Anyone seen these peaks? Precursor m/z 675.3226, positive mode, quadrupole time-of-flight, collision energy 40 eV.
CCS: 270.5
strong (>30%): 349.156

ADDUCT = [2M+Na]+
NEUTRAL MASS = 326.1664
FORMULA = C16H26N2O3S
